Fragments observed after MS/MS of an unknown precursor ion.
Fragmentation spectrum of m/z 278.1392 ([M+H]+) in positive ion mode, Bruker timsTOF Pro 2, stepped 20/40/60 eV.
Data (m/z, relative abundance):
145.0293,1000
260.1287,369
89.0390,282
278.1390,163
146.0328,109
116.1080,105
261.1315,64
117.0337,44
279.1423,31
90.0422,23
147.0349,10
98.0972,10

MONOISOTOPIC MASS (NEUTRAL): 277.1314. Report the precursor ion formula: C15H20NO4+. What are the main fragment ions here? 260.1287 C15H18NO3+; 145.0293 C9H5O2+; 117.0337 C8H5O+; 116.1080 C6H14NO+; 89.0390 C7H5+. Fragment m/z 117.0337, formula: C8H5O+. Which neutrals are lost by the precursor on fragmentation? H2O (water) to 260.1287. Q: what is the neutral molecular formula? C15H19NO4. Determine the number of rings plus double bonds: 7. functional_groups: amide, alcohol, benzene ring, furan. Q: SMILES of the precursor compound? C(O)C(C)(CO)CN(C)C(=O)c1coc2ccccc12.
